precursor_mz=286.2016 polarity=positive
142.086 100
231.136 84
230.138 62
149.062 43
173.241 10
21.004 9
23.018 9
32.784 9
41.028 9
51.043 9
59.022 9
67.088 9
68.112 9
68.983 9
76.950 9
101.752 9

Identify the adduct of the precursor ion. [M+H]+. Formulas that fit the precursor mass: C15H27NO4 (+1.1 ppm), C16H28FNS (+5.9 ppm), C13H26F3NO2 (+9.7 ppm); 6 CHNOPSFCl formulas within 10 ppm. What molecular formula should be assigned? C15H27NO4. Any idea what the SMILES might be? CC(C)(C)OC(=O)CN1CC(C)(C)OC2(CCOC2)C1. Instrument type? Bruker timsTOF Pro 2. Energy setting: stepped 20/40/60 eV. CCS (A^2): 250.2.
